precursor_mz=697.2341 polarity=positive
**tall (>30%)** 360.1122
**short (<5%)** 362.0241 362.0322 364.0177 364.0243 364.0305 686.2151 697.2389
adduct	[2M+Na]+
formula	C19H16FN3O2
instrument	Bruker timsTOF Pro 2
collision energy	20 eV
ccs	241.3
